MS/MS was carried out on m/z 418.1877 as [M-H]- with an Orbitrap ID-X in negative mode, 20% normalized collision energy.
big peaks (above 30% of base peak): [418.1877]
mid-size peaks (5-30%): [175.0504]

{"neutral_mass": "419.1957", "formula": "C23H25N5O3", "rdbe": "14", "smiles": "CC(=O)Nc1ccc(NC(=O)Cn2nc(C(=O)N3CCCCC3)c3ccccc32)cc1", "name": "N-(4-ACETAMIDOPHENYL)-2-[3-(PIPERIDINE-1-CARBONYL)-1H-INDAZOL-1-YL]ACETAMIDE"}
